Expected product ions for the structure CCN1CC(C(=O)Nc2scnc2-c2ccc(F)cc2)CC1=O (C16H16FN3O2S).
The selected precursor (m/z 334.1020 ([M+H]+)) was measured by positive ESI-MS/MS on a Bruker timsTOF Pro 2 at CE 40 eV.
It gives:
**Tall, >30%** 195.0387 [C9H8FN2S+], 249.0500 [C12H10FN2OS+]
**Medium, 5-30%** 168.0278, 217.0228 [C11H6FN2S+], 221.0179 [C10H6FN2OS+], 231.0397 [C12H8FN2S+], 251.0470, 277.0448 [C13H10FN2O2S+]
